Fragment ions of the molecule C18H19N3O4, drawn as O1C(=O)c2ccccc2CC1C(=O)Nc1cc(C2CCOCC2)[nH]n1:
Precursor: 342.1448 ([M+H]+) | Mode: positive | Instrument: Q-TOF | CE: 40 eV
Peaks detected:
high, over 30% | 119.050 131.050 157.029 176.083 282.125 324.135
mid, 5 to 30% | 264.114 296.140
